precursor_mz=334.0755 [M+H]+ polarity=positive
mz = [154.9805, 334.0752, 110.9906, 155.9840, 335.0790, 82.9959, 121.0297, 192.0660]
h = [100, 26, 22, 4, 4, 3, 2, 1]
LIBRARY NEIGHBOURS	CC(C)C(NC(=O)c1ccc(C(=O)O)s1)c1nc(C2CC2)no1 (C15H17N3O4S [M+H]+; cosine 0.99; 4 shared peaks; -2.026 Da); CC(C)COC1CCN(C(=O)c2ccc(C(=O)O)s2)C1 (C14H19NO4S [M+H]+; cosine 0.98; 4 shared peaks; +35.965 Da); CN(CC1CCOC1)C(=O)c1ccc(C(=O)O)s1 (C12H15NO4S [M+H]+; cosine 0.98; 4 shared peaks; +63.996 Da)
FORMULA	C16H15NO5S
FRAGMENTS	154.9805 C6H3O3S+; 110.9906 C5H3OS+; 82.9959 C4H3S+
GROUPS	carboxylic acid; amide; benzene ring; thiophene
SMILES	CN(CC1COc2ccccc2O1)C(=O)c1ccc(C(=O)O)s1
INSTRUMENT	Bruker timsTOF Pro 2
COLLISION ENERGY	stepped 20/40/60 eV
CCS	243.2
